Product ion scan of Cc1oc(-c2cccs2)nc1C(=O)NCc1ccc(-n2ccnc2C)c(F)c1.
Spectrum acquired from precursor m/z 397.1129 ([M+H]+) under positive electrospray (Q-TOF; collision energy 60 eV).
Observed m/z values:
DOMINANT, over 30% | 232.089 [C12H11FN3O+]; 190.091; 148.057
INTERMEDIATE, 5 to 30% | 175.068 [C10H8FN2+]; 122.054; 122.007; 109.046 [C7H6F+]; 81.046
MINOR, up to 5% | 204.094 [C11H11FN3+]; 192.012 [C9H6NO2S+]; 189.083 [C11H10FN2+]; 128.050
Ion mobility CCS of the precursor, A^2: 207.2
